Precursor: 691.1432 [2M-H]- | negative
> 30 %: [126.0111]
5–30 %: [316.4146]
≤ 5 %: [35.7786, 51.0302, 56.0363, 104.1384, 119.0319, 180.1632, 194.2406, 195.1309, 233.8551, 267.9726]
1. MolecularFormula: C14H19ClN2O4S
2. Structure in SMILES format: CC1(C)CC(NC(=O)c2ccc(S(N)(=O)=O)c(Cl)c2)CCO1
3. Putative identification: 3-chloro-N-(2,2-dimethyloxan-4-yl)-4-sulfamoylbenzamide
4. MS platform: Bruker timsTOF Pro 2
5. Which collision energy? 60 eV
6. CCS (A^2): 258.9
